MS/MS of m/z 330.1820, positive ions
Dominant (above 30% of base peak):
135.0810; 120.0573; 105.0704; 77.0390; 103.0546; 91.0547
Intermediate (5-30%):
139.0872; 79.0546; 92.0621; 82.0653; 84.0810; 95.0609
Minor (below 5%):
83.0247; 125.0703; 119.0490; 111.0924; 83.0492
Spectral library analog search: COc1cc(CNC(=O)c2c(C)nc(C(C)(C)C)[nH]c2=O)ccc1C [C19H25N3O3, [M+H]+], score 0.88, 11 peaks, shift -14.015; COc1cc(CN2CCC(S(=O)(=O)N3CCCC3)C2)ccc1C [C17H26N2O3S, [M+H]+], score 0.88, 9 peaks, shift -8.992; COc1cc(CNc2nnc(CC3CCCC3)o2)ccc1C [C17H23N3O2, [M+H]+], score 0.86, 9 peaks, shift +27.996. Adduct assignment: [M+H]+. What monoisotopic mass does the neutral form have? 329.1739. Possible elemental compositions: C18H23N3O3 (+2.4 ppm), C12H25F2N3O5 (-4.6 ppm), C18H23F4N (-5.9 ppm), C15H27N3O3S (-7.9 ppm); 36 CHNOPSFCl formulas within 10 ppm. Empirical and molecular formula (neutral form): C18H23N3O3. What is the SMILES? COc1cc(CC(=O)N2CCCC(c3nc(C)no3)C2)ccc1C. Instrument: Bruker timsTOF Pro 2. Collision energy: 60 eV. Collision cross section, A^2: 175.0.
